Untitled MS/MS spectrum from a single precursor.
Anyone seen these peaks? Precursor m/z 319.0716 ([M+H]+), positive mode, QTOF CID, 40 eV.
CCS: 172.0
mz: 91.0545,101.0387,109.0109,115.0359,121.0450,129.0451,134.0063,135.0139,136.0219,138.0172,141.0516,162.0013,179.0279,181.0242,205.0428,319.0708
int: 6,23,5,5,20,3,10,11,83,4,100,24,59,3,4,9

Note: [M+H]+ assumed; M = 319.0716 - 1.0073 = 318.0643 Da.
Taking C16H12F2N2OS from the 84 candidates at 10 ppm (+1.5 ppm error, RDBE 11).
Explained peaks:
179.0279 C8H7N2OS+, loss of C8H6F2
162.0013 C8H4NOS+, loss of C8H9F2N
141.0516 C8H7F2+, loss of C8H6N2OS
136.0219 C7H6NS+, loss of C9H7F2NO
135.0139 C7H5NS+, loss of C9H8F2NO
134.0063 C7H4NS+, loss of C9H9F2NO
121.0450 C8H6F+, loss of C8H7FN2OS
101.0387 C8H5+, loss of C8H8F2N2OS
91.0545 C7H7+, loss of C9H6F2N2OS; benzyl/tropylium
Cleaved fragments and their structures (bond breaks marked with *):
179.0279 *NC(=O)c1ccc2ncsc2c1
162.0013 *C(=O)c1ccc2ncsc2c1
141.0516 *C(C)c1cccc(F)c1F
136.0219 *c1ccc2ncsc2c1
Identified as CC(NC(=O)c1ccc2ncsc2c1)c1cccc(F)c1F (molecular formula C16H12F2N2OS).
